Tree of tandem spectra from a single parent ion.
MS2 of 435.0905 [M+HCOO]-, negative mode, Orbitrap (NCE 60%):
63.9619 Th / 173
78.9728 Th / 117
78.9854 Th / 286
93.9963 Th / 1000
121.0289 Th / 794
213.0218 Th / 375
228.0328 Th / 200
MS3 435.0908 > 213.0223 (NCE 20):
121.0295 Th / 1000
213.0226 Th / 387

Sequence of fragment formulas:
C16H23N2O8S2- -(C7H14N2O4S)-> C9H9O4S-
FORMULA	C15H22N2O6S2
SMILES	CCOC(=O)c1cccc(S(=O)(=O)N2CCCC(NS(C)(=O)=O)C2)c1
